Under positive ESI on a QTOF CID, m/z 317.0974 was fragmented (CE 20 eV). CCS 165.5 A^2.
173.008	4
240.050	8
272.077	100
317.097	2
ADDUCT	[M+H]+
CANDIDATE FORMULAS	C14H21O4PS (+1.0 ppm), C13H17FN2O4S (+2.6 ppm), C9H17FN2O9 (-5.3 ppm), C11H21ClO8 (-7.5 ppm), C9H10F6N6 (+9.5 ppm); 64 CHNOPSFCl formulas within 10 ppm
FORMULA	C13H17FN2O4S
PRECURSOR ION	C13H18FN2O4S+
GROUPS	amide; methoxy; sulfonamide; benzene ring; pyrrolidine; aryl fluoride
SMILES	COC1CC(C(N)=O)N(S(=O)(=O)c2cc(C)ccc2F)C1
